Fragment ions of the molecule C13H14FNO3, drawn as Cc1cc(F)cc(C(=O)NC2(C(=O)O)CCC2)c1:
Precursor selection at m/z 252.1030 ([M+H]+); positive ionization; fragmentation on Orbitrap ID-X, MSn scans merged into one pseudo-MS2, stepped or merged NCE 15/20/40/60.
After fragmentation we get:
42.034	20	C2H4N+
57.013	57
59.029	47
63.023	38	C5H3+
70.065	228	C4H8N+
83.029	412
89.039	32	C7H5+
109.045	692	C7H6F+
127.056	234
137.040	999	C8H6FO+
206.098	639	C12H13FNO+
234.093	92	C13H13FNO2+
252.103	98	C13H15FNO3+
